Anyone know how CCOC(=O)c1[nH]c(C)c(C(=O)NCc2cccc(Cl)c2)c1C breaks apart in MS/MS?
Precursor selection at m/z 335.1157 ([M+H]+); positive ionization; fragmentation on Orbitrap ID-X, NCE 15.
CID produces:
| m/z (Th) | Int. % | Ion |
| --- | --- | --- |
| 122.060 | 2 | C7H8NO+ |
| 168.102 | 24 | C9H14NO2+ |
| 194.081 | 7 | C10H12NO3+ |
| 289.074 | 24 | C15H14ClN2O2+ |
| 307.084 | 47 | C15H16ClN2O3+ |
| 335.115 | 100 | C17H20ClN2O3+ |
